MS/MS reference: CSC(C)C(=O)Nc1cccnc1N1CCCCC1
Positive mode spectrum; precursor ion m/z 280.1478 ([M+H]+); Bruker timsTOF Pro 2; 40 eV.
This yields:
BIG PEAKS, > 30 %: 75.028 [C3H7S+] 176.119 [C10H14N3+] 178.135 [C10H16N3+] 214.135 [C13H16N3+]. MID-SIZE PEAKS, 5–30 %: 84.082 [C5H10N+] 109.064 110.072 120.056 [C6H6N3+] 121.077 [C7H9N2+] 122.072 [C6H8N3+] 134.072 [C7H8N3+] 136.052 [C6H6N3O+] 148.088 [C8H10N3+] 159.083 174.103 [C10H12N3+] 175.111 186.103 [C11H12N3+] 204.114 [C11H14N3O+] 204.151 [C12H18N3+] 232.145 [C13H18N3O+].
